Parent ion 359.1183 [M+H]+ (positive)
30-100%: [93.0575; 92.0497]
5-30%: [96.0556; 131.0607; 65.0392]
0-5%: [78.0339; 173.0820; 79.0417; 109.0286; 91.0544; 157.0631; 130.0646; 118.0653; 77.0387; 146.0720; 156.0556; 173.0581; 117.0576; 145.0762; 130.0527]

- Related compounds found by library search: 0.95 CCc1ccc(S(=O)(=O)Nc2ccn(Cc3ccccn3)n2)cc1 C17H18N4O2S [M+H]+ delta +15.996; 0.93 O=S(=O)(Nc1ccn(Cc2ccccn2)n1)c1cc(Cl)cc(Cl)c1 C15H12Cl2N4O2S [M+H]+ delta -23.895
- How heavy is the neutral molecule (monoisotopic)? 358.1100
- Possible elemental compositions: C17H18N4O3S (+3.0 ppm), C9H23ClN8OS2 (-4.1 ppm), C9H14F4N8O3 (-4.1 ppm), C9H16F6N4O4 (+9.6 ppm); 105 CHNOPSFCl formulas within 10 ppm
- Deduce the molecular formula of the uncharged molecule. C17H18N4O3S
- Label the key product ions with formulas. 96.0556 C4H6N3+, 93.0575 C6H7N+, 92.0497 C6H6N+, 65.0392 C5H5+
- Name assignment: 4-ethoxy-N-{1-[(pyridin-2-yl)methyl]-1H-pyrazol-3-yl}benzene-1-sulfonamide
- What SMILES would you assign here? CCOc1ccc(S(=O)(=O)Nc2ccn(Cc3ccccn3)n2)cc1
- Instrument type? Bruker timsTOF Pro 2
- Energy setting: 60 eV
- Collision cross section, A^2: 185.3
